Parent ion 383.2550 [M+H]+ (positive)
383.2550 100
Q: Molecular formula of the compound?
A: C21H30N6O
Q: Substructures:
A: tertiary amine, nitrile, piperidine, piperazine, alkyne
Q: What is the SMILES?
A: CC(C)N1CCN(CC#CCOC2CCN(c3nccnc3C#N)CC2)CC1
Q: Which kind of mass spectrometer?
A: Orbitrap ID-X
Q: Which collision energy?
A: NCE 20
